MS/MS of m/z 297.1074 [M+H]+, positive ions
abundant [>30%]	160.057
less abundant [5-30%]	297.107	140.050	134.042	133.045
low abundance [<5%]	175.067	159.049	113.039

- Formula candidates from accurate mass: C8H17ClN6O4 (+0.5 ppm), C14H14F6 (+0.5 ppm), C14H17FN2O2S (+2.2 ppm), C9H12N8O4 (+6.7 ppm), C14H12N6O2 (-6.9 ppm); 39 CHNOPSFCl formulas within 10 ppm
- State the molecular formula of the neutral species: C14H17FN2O2S
- Which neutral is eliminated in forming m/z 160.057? C4H11NO2S
- Translate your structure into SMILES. CCCS(=O)(=O)N(C)Cc1cc(F)cc2cccnc12
- Which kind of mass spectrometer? Bruker timsTOF Pro 2
- CE: stepped 20/40/60 eV
- CCS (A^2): 160.9
